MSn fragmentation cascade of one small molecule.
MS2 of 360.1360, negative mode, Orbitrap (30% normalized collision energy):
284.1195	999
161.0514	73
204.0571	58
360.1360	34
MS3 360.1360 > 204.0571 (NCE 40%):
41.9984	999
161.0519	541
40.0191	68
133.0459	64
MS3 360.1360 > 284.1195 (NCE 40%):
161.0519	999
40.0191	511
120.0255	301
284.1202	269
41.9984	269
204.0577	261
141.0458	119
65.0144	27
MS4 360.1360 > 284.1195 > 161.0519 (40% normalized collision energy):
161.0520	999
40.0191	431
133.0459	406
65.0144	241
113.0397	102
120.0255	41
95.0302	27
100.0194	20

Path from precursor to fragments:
C18H19FN3O4- -(C2H4O3)-> C16H15FN3O- -(C7H9NO)-> C9H6FN2-
Adduct: [M-H]-
Formula: C18H20FN3O4
Smiles: COCC1(C(=O)O)CCN(C(=O)c2cc(-c3ccc(F)cc3)n[nH]2)CC1
